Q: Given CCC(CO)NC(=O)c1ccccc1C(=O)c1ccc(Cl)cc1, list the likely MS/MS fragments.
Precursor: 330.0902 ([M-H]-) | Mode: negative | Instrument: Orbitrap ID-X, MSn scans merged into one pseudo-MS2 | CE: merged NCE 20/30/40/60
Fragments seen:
- Tall, >30%: 41.998 [CNO-] / 146.025 [C8H4NO2-] / 172.077 [C11H10NO-]
- Medium, 5-30%: 144.045 [C9H6NO-] / 157.053 [C10H7NO-] / 159.032 / 161.048 [C9H7NO2-] / 188.072 [C11H10NO2-] / 190.087 [C11H12NO2-] / 218.082 [C12H12NO3-] / 330.090 [C18H17ClNO3-]
- Short, <5%: 84.045 [C4H6NO-] / 112.040 / 170.061 [C11H8NO-] / 173.048 [C10H7NO2-]
